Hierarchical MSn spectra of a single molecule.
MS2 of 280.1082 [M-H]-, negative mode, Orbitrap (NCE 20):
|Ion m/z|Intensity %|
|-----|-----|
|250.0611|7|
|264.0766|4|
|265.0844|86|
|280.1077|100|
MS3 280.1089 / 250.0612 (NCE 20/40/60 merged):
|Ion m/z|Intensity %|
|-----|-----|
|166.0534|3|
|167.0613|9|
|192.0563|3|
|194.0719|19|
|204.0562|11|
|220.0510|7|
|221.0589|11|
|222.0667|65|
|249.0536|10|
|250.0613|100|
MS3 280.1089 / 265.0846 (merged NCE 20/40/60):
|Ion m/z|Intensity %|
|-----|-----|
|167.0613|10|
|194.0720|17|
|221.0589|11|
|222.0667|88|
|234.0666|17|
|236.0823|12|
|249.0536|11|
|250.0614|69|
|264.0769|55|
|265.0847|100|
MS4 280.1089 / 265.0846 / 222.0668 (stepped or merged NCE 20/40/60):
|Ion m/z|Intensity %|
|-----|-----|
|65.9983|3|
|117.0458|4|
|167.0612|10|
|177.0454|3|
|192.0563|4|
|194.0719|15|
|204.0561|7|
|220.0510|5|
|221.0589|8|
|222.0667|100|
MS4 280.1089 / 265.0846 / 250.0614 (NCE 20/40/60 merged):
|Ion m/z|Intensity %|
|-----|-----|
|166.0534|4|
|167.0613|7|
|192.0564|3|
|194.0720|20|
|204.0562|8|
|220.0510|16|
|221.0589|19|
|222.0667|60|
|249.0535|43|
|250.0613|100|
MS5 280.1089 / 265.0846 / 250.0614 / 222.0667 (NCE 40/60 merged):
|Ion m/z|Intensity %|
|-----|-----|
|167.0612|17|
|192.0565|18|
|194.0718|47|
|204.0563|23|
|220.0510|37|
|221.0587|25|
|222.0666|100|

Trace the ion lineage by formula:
C16H14N3O2-, minus C2H6 gives C14H8N3O2-
C16H14N3O2-, minus CH3 gives C15H11N3O2-, minus C2H3O gives C13H8N3O-
C16H14N3O2-, minus CH3 gives C15H11N3O2-, minus CH3 gives C14H8N3O2-, minus CO gives C13H8N3O-
Q: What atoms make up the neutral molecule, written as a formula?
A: C16H15N3O2
Q: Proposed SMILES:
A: COc1cc2ncnc(Nc3ccccc3)c2cc1OC
Q: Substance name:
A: 6,7-dimethoxy-N-phenylquinazolin-4-amine
